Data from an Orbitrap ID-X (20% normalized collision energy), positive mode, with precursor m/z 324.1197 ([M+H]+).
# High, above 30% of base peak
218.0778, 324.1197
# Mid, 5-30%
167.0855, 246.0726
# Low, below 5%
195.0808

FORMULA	C20H15F2NO
SMILES	O=C(Nc1c(F)cccc1F)C(c1ccccc1)c1ccccc1
